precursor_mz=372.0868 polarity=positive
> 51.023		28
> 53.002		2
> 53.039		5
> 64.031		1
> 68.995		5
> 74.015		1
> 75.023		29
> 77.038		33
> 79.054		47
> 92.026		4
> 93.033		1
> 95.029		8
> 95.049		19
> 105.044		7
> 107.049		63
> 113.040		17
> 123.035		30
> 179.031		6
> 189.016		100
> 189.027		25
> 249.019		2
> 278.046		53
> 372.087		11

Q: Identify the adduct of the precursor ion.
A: [M+H]+
Q: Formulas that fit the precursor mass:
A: C14H14F5NO5 (+0.8 ppm), C17H16F3NO3S (-2.1 ppm), C9H18ClF4N5O2S (-2.9 ppm), C11H22Cl2F3N3OS (-4.7 ppm); 67 CHNOPSFCl formulas within 5 ppm
Q: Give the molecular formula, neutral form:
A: C17H16F3NO3S
Q: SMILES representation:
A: FC(F)(F)Oc1cccc(C(=O)N2CCSC(c3ccco3)CC2)c1
Q: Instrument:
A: Orbitrap ID-X, MSn scans merged into one pseudo-MS2
Q: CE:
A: stepped or merged NCE 15/20/40/60
